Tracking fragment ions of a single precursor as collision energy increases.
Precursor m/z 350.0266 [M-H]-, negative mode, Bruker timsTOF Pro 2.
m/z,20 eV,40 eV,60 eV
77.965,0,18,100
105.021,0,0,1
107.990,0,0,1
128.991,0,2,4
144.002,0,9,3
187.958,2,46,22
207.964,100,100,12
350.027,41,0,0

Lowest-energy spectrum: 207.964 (C6H4ClFNO2S-) on top. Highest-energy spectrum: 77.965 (NO2S-) on top.
Fragments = 207.964 C6H4ClFNO2S-, 187.958 C6H3ClNO2S-, 77.965 NO2S-
Formula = C13H15ClFNO5S
Smiles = c1ccc(Cl)c(F)c1S(=O)(=O)NCC1(C(=O)O)CCOCC1
